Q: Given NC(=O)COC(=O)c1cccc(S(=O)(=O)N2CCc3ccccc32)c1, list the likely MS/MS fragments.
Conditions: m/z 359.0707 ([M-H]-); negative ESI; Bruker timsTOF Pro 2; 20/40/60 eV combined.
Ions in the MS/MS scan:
**Strong (over 30%)** 359.073 [C17H15N2O5S-], 177.043, 302.050 [C15H12NO4S-], 120.022 [C7H4O2-]
**Medium (5 to 30%)** 118.066 [C8H8N-], 182.029 [C8H8NO2S-], 302.061, 301.065 [C15H13N2O3S-]
CCS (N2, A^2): 177.9
